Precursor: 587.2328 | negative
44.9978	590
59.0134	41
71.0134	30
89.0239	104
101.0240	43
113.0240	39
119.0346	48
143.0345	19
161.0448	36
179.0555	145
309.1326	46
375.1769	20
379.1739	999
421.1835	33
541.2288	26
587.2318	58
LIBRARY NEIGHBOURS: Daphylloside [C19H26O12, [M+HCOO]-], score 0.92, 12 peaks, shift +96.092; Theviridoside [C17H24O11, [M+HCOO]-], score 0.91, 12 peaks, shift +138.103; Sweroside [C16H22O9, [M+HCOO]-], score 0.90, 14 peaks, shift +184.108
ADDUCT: [M+HCOO]-
NEUTRAL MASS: 542.2363
FORMULA: C26H38O12
CLASS: Organooxygen compounds / Carbohydrates and carbohydrate conjugates
NP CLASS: Terpenoids; Monoterpenoids; Secoiridoid monoterpenoids
GROUPS: lactone, alcohol, glycoside
SMILES: CC=C1C(OC2OC(CO)C(O)C(O)C2O)OC=C2C(=O)OC3CC(C(C)CO)C(COC(=O)CC21)C3C
NAME: Jasminin
REPORTED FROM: Jasminum mesnyi, Jasminum sambac and others
INSTRUMENT: Orbitrap ID-X
COLLISION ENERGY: NCE 20%
